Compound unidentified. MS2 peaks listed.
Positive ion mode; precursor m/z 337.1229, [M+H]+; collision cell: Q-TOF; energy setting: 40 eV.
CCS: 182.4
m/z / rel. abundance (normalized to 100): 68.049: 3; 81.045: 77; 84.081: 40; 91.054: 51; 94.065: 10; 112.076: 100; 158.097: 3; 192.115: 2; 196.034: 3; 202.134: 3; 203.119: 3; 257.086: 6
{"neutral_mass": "336.1153", "precursor_ion": "C16H19ClFN4O+", "fragments": "257.086 C12H15ClFN2O+; 112.076 C6H10NO+; 94.065 C6H8N+; 84.081 C5H10N+; 81.045 C4H5N2+", "diagnostic_ions": "84.081 = tetrahydropyridinium (piperidine type)", "formula": "C16H18ClFN4O", "rdbe": "9", "groups": "amide, tertiary amine, benzene ring, piperidine, imidazole, aryl fluoride, aryl chloride", "smiles": "O=C(Nc1ccc(F)c(Cl)c1)C1CCN(Cc2c[nH]cn2)CC1"}
